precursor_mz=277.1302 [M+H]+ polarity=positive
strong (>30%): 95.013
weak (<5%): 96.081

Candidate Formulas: C8H19F3N4OS (-0.9 ppm), C13H16N4O3 (+2.5 ppm), C12H21ClN2O3 (-4.2 ppm), C13H24O2S2 (+4.2 ppm); 17 CHNOPSFCl formulas within 10 ppm
Formula: C13H16N4O3
Precursor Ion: C13H17N4O3+
Fragments: 96.081 C6H10N+; 95.013 C5H3O2+
Smiles: O=C(c1ccoc1)N1CCCC(O)(Cn2ccnn2)C1
Instrument: Bruker timsTOF Pro 2
Collision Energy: 40 eV
Ccs: 158.4
